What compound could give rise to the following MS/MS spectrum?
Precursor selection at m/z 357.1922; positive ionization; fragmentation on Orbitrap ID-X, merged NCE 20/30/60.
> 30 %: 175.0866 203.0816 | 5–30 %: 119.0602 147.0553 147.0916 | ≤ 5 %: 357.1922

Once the [M+H]+ adduct is accounted for, M = 357.1922 - 1.0073 = 356.1849 Da.
26 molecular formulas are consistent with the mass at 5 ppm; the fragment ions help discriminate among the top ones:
C19H24N4O3 +0.2 ppm, 100%
C14H25ClN8O +2.6 ppm, 100%
C13H25N8O2P +3.1 ppm, 100%
C12H21FN10O2 +4.6 ppm, 100%
Tie-break: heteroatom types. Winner C19H24N4O3 (+0.2 ppm, RDBE 10); runner-up C14H25ClN8O needs more element kinds.
Given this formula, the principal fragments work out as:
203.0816 C11H11N2O2+, loss of C8H14N2O
175.0866 C10H11N2O+, loss of C9H14N2O2
147.0916 C9H11N2+, loss of C10H14N2O3
147.0553 C8H7N2O+, loss of C11H18N2O2
119.0602 C7H7N2+, loss of C12H18N2O3
Structural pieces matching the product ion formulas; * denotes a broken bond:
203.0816 *C(=O)Cn1c(=O)n(CC)c2ccccc21
175.0866 *Cn1c(=O)n(CC)c2ccccc21
Annotation: C1C2C(CCCN2C(=O)Cn2c(=O)n(CC)c3ccccc32)C(=O)N1C, C19H24N4O3
Record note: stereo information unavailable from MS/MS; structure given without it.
